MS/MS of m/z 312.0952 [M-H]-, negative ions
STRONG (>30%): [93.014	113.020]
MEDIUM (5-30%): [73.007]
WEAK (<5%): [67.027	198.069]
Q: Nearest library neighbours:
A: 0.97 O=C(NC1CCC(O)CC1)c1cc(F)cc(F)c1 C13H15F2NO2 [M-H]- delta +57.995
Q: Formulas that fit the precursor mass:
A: C17H13F2N3O (-0.6 ppm), C12H19N5OS2 (-2.0 ppm), C16H21Cl2NO (+7.8 ppm), C15H21ClNO2P (+8.4 ppm), C7H16F5N5OS (+9.3 ppm); 48 CHNOPSFCl formulas within 10 ppm
Q: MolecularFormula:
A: C17H13F2N3O
Q: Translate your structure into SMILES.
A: Cn1ccnc1-c1cccc(NC(=O)c2ccc(F)cc2F)c1
Q: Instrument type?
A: Bruker timsTOF Pro 2
Q: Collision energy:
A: 40 eV
Q: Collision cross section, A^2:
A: 193.5
